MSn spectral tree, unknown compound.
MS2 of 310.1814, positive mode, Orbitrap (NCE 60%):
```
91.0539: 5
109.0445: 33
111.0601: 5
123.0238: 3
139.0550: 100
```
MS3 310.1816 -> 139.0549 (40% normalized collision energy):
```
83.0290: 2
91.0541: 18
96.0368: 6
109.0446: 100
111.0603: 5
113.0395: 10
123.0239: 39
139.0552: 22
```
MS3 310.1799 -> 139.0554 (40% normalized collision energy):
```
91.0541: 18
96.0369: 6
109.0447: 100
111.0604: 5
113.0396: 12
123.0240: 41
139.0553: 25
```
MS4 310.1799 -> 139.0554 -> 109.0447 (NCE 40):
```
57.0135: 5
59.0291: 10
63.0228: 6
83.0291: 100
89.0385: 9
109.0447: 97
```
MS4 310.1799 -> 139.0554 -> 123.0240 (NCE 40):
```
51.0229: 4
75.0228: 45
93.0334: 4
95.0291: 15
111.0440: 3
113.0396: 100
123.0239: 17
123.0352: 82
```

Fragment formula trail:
C17H25FNO3+ -(C9H17NO2)-> C8H8FO+ -(CH2O)-> C7H6F+
C17H25FNO3+ -(C9H17NO2)-> C8H8FO+ -(CH4)-> C7H4FO+
- Adduct: [M+H]+
- Which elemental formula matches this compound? C17H24FNO3
- Inferred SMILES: COC(=O)C(c1ccc(F)cc1)N(C)CCC1CCOCC1
